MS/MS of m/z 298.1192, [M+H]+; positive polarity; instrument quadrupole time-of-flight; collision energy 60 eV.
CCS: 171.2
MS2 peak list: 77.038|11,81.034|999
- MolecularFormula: C16H15N3O3
- Compute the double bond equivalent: 11
- Best-matching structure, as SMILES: C1CC1c1cc(C(=O)NCc2ccco2)c2c(C)noc2n1
